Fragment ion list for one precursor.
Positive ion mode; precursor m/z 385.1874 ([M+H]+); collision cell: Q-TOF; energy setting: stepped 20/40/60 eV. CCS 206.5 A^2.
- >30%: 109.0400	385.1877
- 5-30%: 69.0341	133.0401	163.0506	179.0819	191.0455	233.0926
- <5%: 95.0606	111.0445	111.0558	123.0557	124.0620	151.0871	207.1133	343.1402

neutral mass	384.1798
precursor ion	C20H25N4O4+
formula	C20H24N4O4
rdbe	11
groups	methoxy; benzene ring; pyrazole
smiles	COc1cc(-c2noc(C3CCOC3c3ccnn3C)n2)ccc1OC(C)C
